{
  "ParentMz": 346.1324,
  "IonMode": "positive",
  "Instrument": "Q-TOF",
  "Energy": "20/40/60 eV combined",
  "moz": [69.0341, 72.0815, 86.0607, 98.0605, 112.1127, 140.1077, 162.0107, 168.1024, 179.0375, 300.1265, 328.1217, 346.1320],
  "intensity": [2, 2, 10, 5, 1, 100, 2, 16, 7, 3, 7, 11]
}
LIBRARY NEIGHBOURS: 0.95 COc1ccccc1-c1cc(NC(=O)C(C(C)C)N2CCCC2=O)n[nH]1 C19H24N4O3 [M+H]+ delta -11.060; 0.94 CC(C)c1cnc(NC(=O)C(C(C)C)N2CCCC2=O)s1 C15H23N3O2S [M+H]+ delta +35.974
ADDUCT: [M+H]+
FORMULA: C18H20ClN3O2
PRECURSOR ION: C18H21ClN3O2+
FRAGMENTS: 328.1217 C18H19ClN3O+; 179.0375 C9H8ClN2+; 168.1024 C9H14NO2+; 140.1077 C8H14NO+; 98.0605 C5H8NO+; 86.0607 C4H8NO+
GROUPS: amide; lactam; benzene ring; pyridine; aryl chloride
SMILES: CC(C)C(C(=O)Nc1ccc2c(Cl)cccc2n1)N1CCCC1=O
